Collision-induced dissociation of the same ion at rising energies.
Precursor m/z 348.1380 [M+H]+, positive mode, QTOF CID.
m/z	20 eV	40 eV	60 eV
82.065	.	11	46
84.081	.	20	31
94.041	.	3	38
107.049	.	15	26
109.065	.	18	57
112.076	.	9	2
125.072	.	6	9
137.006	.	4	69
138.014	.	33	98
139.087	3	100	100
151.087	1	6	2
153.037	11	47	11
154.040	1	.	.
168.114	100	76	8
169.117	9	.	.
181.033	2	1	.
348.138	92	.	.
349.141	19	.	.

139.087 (C7H11N2O+) becomes the base peak at high energy, while 168.114 (C8H14N3O+) holds that role at low energy.
Which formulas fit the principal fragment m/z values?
168.114 C8H14N3O+, 153.037 C8H9OS+, 139.087 C7H11N2O+, 137.006 C7H5OS+, 109.065 C7H9O+, 107.049 C7H7O+, 94.041 C4H4N3+, 84.081 C5H10N+
What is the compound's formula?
C17H21N3O3S
Identified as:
2-[(3-methoxyphenyl)sulfanyl]-1-[3-(3-methyl-1,2,4-oxadiazol-5-yl)piperidin-1-yl]ethan-1-one
Annotation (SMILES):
COc1cccc(SCC(=O)N2CCCC(c3nc(C)no3)C2)c1
